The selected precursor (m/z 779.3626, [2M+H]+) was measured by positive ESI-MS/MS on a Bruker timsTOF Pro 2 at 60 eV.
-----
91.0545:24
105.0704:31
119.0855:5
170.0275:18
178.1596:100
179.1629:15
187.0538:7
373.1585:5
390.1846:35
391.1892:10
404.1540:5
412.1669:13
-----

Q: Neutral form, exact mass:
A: 389.1773
Q: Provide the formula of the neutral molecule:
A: C20H27N3O3S
Q: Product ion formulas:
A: 390.1846 C20H28N3O3S+, 178.1596 C12H20N+, 170.0275 C7H8NO2S+, 105.0704 C8H9+, 91.0545 C7H7+
Q: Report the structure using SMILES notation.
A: CC(C)C(CNC(=O)NCc1cccc(S(N)(=O)=O)c1)Cc1ccccc1
